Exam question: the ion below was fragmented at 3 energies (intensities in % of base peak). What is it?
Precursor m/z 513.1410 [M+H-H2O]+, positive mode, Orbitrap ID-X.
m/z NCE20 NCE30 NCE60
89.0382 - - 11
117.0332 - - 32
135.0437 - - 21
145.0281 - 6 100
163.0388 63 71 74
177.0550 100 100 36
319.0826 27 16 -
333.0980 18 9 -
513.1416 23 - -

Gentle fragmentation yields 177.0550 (C10H9O3+) as the main ion, while stronger fragmentation makes 145.0281 (C9H5O2+) the main ion.
- What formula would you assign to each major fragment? 333.0980 C17H17O7+; 319.0826 C16H15O7+; 177.0550 C10H9O3+; 163.0388 C9H7O3+; 145.0281 C9H5O2+; 135.0437 C8H7O2+; 117.0332 C8H5O+; 89.0382 C7H5+
- State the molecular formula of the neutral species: C26H26O12
- Annotated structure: COc1cc(C=CC(=O)OC2CC(O)(C(=O)O)CC(O)C2OC(=O)C=Cc2ccc(O)c(O)c2)ccc1O
- Which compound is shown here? 4-Caffeoyl-5-feruloylquinic acid
- Detected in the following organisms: Coffea canephora
